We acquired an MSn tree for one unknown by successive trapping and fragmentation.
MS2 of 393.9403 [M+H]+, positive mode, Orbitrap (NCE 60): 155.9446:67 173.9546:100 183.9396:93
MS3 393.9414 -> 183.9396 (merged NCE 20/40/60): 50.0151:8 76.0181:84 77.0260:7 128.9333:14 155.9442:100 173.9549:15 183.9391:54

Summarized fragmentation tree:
C15H10BrClN3OS+ -(C9H7ClN2S)-> C6H3BrNO+
Assigned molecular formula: C15H9BrClN3OS. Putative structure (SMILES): O=C(Nc1nc(-c2ccc(Cl)cc2)cs1)c1cncc(Br)c1.
